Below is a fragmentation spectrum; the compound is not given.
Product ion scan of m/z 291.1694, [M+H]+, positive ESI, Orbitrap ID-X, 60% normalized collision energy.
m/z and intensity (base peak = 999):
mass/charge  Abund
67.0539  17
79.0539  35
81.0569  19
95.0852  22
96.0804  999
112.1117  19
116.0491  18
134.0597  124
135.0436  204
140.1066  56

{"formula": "C16H22N2O3", "smiles": "O=C(CCC1CCCNC1)NCc1ccccc1C(=O)O"}
